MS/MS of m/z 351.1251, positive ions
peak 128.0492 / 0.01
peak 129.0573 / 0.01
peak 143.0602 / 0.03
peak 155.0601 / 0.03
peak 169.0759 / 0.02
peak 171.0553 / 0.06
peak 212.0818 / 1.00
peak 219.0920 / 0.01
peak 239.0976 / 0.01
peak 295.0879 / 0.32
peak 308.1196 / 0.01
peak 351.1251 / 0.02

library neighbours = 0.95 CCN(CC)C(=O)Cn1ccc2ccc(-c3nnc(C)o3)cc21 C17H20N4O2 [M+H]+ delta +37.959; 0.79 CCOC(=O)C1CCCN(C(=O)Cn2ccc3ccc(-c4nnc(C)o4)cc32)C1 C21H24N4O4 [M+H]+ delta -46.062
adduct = [M+H]+
formula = C19H15FN4O2
fragments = 212.0818 C12H10N3O+; 171.0553 C10H7N2O+
smiles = c1(C)nnc(-c2ccc3ccn(CC(=O)Nc4ccccc4F)c3c2)o1
instrument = Orbitrap ID-X
collision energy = NCE 45
